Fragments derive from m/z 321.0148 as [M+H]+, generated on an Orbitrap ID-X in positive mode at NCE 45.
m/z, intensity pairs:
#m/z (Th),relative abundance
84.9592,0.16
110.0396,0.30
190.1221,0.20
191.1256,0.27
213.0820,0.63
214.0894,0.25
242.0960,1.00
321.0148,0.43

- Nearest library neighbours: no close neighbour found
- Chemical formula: C13H10BrFN4
- Inferred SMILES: Cc1cc2nn(-c3ccc(F)cc3)nc2c(Br)c1N
